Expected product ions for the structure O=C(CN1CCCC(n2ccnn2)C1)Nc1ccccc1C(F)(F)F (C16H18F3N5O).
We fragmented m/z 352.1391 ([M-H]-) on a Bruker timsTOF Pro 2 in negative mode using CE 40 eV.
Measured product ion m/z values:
352.1397,17
283.1065,100
269.0901,7
255.0764,3
229.0595,36
218.0924,4
200.0328,32
186.0174,8
160.0380,73
140.0315,11
68.0257,50
Collision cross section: 178.7
